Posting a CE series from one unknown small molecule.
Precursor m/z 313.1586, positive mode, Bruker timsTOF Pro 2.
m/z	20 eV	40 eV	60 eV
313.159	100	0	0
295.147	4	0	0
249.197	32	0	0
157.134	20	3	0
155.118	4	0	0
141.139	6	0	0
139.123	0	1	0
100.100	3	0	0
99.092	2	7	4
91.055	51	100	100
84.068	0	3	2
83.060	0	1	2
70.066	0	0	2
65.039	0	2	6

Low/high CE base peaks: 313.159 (C15H25N2O3S+) / 91.055 (C7H7+).
Adduct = [M+H]+
Fragments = 157.134 C8H17N2O+; 91.055 C7H7+
Formula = C15H24N2O3S
Smiles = CCC(O)CN1CCN(S(=O)(=O)Cc2ccccc2)CC1
Name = 1-(4-phenylmethanesulfonylpiperazin-1-yl)butan-2-ol
